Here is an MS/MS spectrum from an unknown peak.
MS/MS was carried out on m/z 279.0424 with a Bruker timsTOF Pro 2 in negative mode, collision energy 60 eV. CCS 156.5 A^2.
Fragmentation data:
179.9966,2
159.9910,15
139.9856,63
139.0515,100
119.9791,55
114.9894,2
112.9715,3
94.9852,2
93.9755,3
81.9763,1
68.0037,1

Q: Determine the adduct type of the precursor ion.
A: [M-H]-
Q: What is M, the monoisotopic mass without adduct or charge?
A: 280.0493
Q: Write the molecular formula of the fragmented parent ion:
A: C10H10F3N2O2S-
Q: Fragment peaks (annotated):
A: 159.9910 C5H2F2N2S-, 119.9791 C5N2S-, 93.9755 C4NS-
Q: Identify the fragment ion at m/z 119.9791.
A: C5N2S-
Q: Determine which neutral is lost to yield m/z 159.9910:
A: C5H8FO2
Q: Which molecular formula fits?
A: C10H11F3N2O2S
Q: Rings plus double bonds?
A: 5
Q: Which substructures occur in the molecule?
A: amide; thiazole; trifluoromethyl
Q: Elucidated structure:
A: Cc1nc(NC(=O)C2CCCO2)sc1C(F)(F)F
